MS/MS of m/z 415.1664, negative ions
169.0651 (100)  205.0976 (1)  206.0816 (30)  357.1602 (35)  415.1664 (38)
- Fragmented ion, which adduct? [M-H]-
- So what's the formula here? C25H24N2O4
- Report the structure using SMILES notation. O=C(COc1ccc(-c2ccccc2)cc1)Nc1ccc(C(=O)N2CCOCC2)cc1
- Exam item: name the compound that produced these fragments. 2-(biphenyl-4-yloxy)-N-[4-(morpholin-4-ylcarbonyl)phenyl]acetamide
- Instrument: Orbitrap ID-X
- Which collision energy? NCE 20/30/60 merged
